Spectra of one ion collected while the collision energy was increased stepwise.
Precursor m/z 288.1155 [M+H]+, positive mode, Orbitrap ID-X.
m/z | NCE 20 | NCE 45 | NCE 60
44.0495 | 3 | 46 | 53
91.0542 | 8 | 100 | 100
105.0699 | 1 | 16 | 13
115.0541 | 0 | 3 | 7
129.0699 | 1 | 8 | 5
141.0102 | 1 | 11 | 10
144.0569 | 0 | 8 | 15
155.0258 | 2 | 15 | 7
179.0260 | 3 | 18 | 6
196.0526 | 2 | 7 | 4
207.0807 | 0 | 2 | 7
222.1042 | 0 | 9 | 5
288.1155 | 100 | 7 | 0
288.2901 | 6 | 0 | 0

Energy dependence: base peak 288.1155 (C17H19ClNO+) at low CE -> 91.0542 (C7H7+) at high CE.
Question: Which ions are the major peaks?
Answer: 179.0260 C10H8ClO+; 155.0258 C8H8ClO+; 141.0102 C7H6ClO+; 105.0699 C8H9+; 91.0542 C7H7+; 44.0495 C2H6N+
Question: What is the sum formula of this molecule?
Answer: C17H18ClNO
Question: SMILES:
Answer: CN1CCc2cc(Cl)c(O)cc2C(c2ccccc2)C1
Question: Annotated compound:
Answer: UNII-UGT5535REQ
